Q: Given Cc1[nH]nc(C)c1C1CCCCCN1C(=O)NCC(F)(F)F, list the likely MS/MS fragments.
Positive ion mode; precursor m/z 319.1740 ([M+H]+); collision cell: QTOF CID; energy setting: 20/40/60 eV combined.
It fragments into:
mz: 319.175, int: 100 = C14H22F3N4O+
mz: 98.097, int: 76 = C6H12N+
mz: 109.076, int: 41 = C6H9N2+
mz: 223.106, int: 36 = C9H14F3N2O+
mz: 97.076, int: 15 = C5H9N2+
mz: 194.166, int: 13 = C11H20N3+
mz: 220.145, int: 11 = C12H18N3O+
mz: 135.092, int: 7 = C8H11N2+
CCS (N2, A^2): 173.0
